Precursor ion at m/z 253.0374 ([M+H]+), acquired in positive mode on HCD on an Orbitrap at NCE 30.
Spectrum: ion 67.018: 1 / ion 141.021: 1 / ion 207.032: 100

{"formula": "C11H9ClN2O3", "fragments": "207.032 C10H8ClN2O+", "rdbe": "8", "groups": "carboxylic acid; lactam; benzene ring; aryl chloride", "smiles": "O=C(O)CC1=NN(c2cccc(Cl)c2)C(=O)C1"}
